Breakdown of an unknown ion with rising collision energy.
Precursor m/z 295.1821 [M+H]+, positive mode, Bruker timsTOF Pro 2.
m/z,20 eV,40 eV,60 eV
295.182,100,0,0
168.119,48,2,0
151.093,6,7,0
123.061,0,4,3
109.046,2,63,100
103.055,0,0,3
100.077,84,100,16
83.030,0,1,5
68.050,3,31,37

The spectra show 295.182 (C16H24FN2O2+) as the strongest signal at low energy, with 109.046 (C7H6F+) taking its place at high energy.
{"fragments": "168.119 C10H15FN+; 109.046 C7H6F+; 100.077 C5H10NO+; 68.050 C4H6N+", "formula": "C16H23FN2O2", "smiles": "C(C)(C)(CNC(=O)C1CC(OC)CN1)c1ccccc1F"}
